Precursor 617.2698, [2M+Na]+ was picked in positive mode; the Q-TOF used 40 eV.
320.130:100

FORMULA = C15H23NO3S
